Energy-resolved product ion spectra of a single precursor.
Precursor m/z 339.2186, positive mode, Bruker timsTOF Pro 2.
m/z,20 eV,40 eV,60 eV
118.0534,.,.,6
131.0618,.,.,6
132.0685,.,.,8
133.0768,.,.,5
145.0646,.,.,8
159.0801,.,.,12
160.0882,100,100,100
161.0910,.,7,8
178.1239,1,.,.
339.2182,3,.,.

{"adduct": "[M+H]+", "fragments": "160.0882 C9H10N3+, 159.0801 C11H11O+", "formula": "C20H26N4O", "smiles": "Cc1nn(C)c2ncc(CN(Cc3ccccc3)CC(C)(C)O)cc12"}
